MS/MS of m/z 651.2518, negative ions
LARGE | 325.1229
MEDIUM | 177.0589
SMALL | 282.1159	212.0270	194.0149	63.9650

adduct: [2M-H]-
formula: C15H22N2O4S
fragments: 325.1229 C15H21N2O4S-, 177.0589 C7H13O3S-
name: 3-{[(4-methyloxan-4-yl)methanesulfonamido]methyl}benzamide
smiles: CC1(CS(=O)(=O)NCc2cccc(C(N)=O)c2)CCOCC1
instrument: Bruker timsTOF Pro 2
collision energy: 60 eV
ccs: 241.5
